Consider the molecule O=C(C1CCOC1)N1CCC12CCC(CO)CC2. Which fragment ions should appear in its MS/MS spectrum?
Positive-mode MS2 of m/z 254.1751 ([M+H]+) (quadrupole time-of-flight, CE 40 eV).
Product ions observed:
128.0716 / 0.04 (C6H10NO2+), 121.1022 / 0.31 (C9H13+), 119.0864 / 0.04 (C9H11+), 109.1019 / 0.03 (C8H13+), 106.0791 / 0.03 (C8H10+), 105.0709 / 0.10 (C8H9+), 100.0766 / 0.06 (C5H10NO+), 99.0453 / 0.56 (C5H7O2+), 95.0869 / 0.15 (C7H11+), 93.0713 / 1.00 (C7H9+), 91.0552 / 0.37 (C7H7+), 82.0675 / 0.06 (C5H8N+), 79.0560 / 0.53 (C6H7+), 77.0403 / 0.52 (C6H5+), 71.0513 / 0.08 (C4H7O+), 67.0555 / 0.03 (C5H7+)
Ion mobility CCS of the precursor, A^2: 158.9
